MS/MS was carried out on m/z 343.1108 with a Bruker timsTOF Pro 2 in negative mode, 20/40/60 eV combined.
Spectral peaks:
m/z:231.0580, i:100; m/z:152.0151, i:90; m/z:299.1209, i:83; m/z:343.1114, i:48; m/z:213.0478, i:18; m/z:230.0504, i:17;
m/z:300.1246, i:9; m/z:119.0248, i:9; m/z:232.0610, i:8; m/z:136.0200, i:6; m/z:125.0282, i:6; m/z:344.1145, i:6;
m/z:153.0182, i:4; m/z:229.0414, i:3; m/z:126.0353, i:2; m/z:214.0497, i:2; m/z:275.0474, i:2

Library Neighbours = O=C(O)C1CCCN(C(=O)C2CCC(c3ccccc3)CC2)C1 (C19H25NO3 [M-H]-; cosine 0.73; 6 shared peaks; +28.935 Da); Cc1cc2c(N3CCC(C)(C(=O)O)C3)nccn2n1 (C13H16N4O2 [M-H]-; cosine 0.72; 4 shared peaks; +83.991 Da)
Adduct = [M-H]-
Formula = C18H17FN2O4
Smiles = O=C(O)c1cncc(C(=O)Nc2ccc(F)cc2OC2CCCC2)c1
Name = 5-{[2-(cyclopentyloxy)-4-fluorophenyl]carbamoyl}pyridine-3-carboxylic acid
